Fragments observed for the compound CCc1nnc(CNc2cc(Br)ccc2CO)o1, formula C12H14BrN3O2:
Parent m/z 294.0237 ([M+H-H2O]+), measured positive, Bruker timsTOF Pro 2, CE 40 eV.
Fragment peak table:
strong (>30%): 117.0579 [C8H7N+]
medium (5-30%): 90.0464 [C7H6+] 99.0561 [C4H7N2O+] 168.9659 [C7H6Br+] 195.9757 [C8H7BrN+]
weak (<5%): 89.0396 [C7H5+]
CCS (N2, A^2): 155.9
